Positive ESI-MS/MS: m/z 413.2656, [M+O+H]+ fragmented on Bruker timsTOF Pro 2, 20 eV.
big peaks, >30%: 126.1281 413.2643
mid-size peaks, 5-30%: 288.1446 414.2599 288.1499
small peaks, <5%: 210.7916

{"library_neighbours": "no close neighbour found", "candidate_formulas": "C22H32N6O (-0.9 ppm), C20H42FO2PS (+1.7 ppm), C18H40N2O5S (-6.0 ppm); 40 CHNOPSFCl formulas within 10 ppm", "formula": "C22H32N6O", "fragments": "126.1281 C8H16N+", "name": "1-[2-(2,5-dimethylpyrrolidin-1-yl)ethyl]-4-[5-methyl-2-(4H-1,2,4-triazol-4-yl)benzoyl]piperazine", "smiles": "n1(-c2ccc(C)cc2C(=O)N2CCN(CCN3C(C)CCC3C)CC2)cnnc1"}
